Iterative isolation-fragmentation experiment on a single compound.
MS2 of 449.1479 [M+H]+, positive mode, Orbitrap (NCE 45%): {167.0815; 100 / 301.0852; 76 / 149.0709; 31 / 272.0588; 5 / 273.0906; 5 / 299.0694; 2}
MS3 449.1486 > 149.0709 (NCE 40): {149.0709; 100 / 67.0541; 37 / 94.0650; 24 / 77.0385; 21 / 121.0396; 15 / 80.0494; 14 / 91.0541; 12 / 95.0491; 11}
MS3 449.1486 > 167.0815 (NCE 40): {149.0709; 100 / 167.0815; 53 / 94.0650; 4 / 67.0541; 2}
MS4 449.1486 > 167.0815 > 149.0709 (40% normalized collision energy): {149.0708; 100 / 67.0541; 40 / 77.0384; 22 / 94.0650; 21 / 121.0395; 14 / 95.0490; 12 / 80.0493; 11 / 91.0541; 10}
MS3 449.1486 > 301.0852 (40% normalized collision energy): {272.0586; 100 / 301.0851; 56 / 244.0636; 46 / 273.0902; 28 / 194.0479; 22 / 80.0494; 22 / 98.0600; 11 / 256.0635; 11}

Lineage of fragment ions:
C23H22ClN6O2+ -(C15H13ClN4O)-> C8H9N2O+
C23H22ClN6O2+ -(C8H8N2O)-> C15H14ClN4O+
formula: C23H21ClN6O2
smiles: O=C(c1n[nH]c2c1CCCC2)N1CCc2c(nc3cc(-c4ccccc4Cl)[nH]n3c2=O)C1
